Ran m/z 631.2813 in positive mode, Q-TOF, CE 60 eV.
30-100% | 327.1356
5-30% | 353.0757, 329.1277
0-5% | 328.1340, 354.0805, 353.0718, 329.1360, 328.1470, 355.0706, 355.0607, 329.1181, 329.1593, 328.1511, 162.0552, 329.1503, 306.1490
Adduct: [2M+Na]+
Formula: C13H24N2O4S
Groups: amide, sulfonamide, piperidine, morpholine
Smiles: CCC1CN(C(=O)C2CCCCN2S(C)(=O)=O)CCO1
